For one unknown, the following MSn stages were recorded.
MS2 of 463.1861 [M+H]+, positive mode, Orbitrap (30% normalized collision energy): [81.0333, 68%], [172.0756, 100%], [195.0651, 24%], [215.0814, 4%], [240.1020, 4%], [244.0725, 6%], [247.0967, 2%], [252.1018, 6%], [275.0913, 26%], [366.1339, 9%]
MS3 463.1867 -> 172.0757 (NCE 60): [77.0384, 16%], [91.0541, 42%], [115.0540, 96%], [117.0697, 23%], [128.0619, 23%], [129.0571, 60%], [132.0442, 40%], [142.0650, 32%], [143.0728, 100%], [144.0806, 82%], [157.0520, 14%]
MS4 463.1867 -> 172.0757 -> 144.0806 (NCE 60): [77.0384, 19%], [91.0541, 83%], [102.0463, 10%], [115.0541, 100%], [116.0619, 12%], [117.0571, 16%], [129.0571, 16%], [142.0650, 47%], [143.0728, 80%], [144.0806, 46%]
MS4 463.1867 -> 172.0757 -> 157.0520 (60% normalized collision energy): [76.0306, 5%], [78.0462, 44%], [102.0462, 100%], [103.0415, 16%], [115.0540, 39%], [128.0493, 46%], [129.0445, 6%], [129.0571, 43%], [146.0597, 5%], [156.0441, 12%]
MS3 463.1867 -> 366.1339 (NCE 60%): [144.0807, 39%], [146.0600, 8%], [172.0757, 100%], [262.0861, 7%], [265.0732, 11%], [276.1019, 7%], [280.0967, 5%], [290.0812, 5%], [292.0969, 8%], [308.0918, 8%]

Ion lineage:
C26H27N2O6+ -(C15H17NO5)-> C11H10NO+ -(CO)-> C10H10N+
C26H27N2O6+ -(C15H17NO5)-> C11H10NO+ -(CH3)-> C10H7NO+
C26H27N2O6+ -(C5H7NO)-> C21H20NO5+
Neutral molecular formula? C26H26N2O6
Putative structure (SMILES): c1c(C(=O)N(Cc2ccco2)Cc2cc3ccc(C)cc3[nH]c2=O)cc(OC)c(OC)c1OC
